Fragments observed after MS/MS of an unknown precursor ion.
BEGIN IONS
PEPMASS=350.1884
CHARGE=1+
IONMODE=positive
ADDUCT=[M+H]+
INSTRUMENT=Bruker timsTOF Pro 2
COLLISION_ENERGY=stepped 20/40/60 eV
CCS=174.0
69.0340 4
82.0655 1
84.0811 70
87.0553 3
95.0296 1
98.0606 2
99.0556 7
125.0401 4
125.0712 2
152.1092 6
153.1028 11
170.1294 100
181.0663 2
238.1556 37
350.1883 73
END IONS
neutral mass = 349.1802
precursor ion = C18H25FN3O3+
fragments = 238.1556 C12H20N3O2+; 170.1294 C8H16N3O+; 125.0401 C7H6FO+; 99.0556 C4H7N2O+; 87.0553 C3H7N2O+; 84.0811 C5H10N+; 69.0340 C4H5O+
diagnostic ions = 84.0811 = tetrahydropyridinium (piperidine type)
formula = C18H24FN3O3
rdbe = 8
groups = amide, urea, benzene ring, piperidine, aryl fluoride
smiles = O=C1NCCN1C1CCCN(C(=O)CCCOc2ccc(F)cc2)C1
